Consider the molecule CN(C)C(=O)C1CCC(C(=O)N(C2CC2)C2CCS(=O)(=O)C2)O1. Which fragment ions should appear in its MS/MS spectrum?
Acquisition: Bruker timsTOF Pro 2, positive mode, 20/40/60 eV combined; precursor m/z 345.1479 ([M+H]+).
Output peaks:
- major [30-100%]: 142.0869 [C7H12NO2+]; 114.0917 [C6H12NO+]
- moderate [5-30%]: 345.1485 [C15H25N2O5S+]; 170.0817 [C8H12NO3+]; 72.0449 [C3H6NO+]
- minor [0-5%]: 272.0953 [C12H18NO4S+]; 176.0744 [C7H14NO2S+]; 69.0340 [C4H5O+]
Ion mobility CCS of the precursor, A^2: 178.6
